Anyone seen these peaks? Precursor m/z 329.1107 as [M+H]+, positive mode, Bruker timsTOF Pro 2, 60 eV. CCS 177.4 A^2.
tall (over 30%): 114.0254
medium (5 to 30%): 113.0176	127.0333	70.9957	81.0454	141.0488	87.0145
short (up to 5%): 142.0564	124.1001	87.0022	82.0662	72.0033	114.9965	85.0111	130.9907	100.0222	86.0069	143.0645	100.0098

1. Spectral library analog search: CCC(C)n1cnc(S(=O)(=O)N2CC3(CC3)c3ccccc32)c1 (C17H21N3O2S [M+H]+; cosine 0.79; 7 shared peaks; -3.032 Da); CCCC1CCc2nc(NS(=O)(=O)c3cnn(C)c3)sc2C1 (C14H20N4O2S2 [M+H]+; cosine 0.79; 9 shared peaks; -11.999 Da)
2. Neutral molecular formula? C13H20N4O2S2
3. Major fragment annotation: 141.0488 C6H9N2S+; 127.0333 C5H7N2S+; 114.0254 C4H6N2S+; 113.0176 C4H5N2S+; 81.0454 C4H5N2+
4. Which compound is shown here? 1-(2-methylpropyl)-N-(4-propyl-1,3-thiazol-2-yl)-1H-imidazole-4-sulfonamide
5. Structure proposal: CCCc1csc(NS(=O)(=O)c2cn(CC(C)C)cn2)n1
